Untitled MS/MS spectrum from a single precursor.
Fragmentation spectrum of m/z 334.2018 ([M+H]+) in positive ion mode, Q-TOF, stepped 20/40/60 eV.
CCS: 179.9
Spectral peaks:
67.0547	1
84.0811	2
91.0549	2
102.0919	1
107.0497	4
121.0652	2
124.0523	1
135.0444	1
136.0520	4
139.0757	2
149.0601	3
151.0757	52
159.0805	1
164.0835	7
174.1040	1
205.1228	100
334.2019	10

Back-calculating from [M+H]+, 334.2018 - 1.0073 yields a neutral mass of 333.1945 Da.
Accurate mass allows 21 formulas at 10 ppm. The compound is C19H27NO4 (+1.5 ppm, 7 rings plus double bonds).
Fragment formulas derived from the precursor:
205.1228 C13H17O2+, loss of C6H11NO2
164.0835 C10H12O2+, loss of C9H16NO2
151.0757 C9H11O2+, loss of C10H17NO2
136.0520 C8H8O2+, loss of C11H20NO2
107.0497 C7H7O+, loss of C12H21NO3
Possible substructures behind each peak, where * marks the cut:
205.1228 *C1(c2ccc(OC)c(OC)c2)CCCC1
136.0520 *c1ccc(OC)c(OC)c1
Solution: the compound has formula C19H27NO4 and SMILES COc1ccc(C2(C(=O)N3CCC(O)CC3)CCCC2)cc1OC.
